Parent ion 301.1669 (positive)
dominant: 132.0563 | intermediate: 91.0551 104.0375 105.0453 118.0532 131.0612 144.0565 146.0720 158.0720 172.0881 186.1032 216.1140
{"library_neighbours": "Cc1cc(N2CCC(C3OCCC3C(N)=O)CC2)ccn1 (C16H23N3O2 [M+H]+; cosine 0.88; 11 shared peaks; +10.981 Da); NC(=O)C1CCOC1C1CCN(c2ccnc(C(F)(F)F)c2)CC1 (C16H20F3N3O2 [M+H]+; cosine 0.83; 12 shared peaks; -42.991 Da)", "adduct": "[M+H]+", "candidate_formulas": "C14H25N2O3P (-2.2 ppm), C15H25ClN2O2 (-2.8 ppm), C16H20N4O2 (+3.3 ppm), C13H26F2O3S (+8.5 ppm), C13H21F5N2 (-9.5 ppm); 24 CHNOPSFCl formulas within 10 ppm", "formula": "C16H20N4O2", "rdbe": "9", "smiles": "N#Cc1cc(N2CCC(C3OCCC3C(N)=O)CC2)ccn1", "name": "(2R,3S)-2-[1-(2-cyanopyridin-4-yl)piperidin-4-yl]oxolane-3-carboxamide", "instrument": "Bruker timsTOF Pro 2", "collision_energy": "60 eV", "ccs": "174.6"}
